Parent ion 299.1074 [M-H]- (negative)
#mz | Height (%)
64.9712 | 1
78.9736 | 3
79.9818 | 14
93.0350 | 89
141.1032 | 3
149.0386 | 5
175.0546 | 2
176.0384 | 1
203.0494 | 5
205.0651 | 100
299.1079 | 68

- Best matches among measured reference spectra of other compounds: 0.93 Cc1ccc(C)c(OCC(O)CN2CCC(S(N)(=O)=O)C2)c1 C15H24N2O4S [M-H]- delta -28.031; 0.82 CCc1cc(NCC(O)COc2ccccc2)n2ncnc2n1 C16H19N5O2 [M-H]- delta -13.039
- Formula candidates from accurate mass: C13H20N2O4S (+1.0 ppm), C13H18ClFN4O (-2.1 ppm), C14H16N6S (-3.5 ppm); 45 CHNOPSFCl formulas within 10 ppm
- Neutral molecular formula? C13H20N2O4S
- Formula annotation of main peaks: 205.0651 C7H13N2O3S-; 203.0494 C7H11N2O3S-; 149.0386 C4H9N2O2S-; 93.0350 C6H5O-; 79.9818 H2NO2S-
- Assigned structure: S(N)(=O)(=O)C1CCN(CC(O)COc2ccccc2)C1
- Instrument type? Bruker timsTOF Pro 2
- Collision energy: stepped 20/40/60 eV
- CCS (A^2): 172.3
